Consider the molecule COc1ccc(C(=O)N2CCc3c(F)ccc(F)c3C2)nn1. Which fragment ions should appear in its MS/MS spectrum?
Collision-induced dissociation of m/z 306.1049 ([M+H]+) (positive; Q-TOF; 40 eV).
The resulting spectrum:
66.010 2
81.033 6
81.045 30 C4H5N2+
82.029 16 C4H4NO+
83.025 9
94.005 2
94.016 4 C4H2N2O+
109.040 100 C5H5N2O+
133.045 2
137.035 57 C6H5N2O2+
153.051 4 C9H7F2+
168.063 7 C9H8F2N+
Collision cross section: 166.3
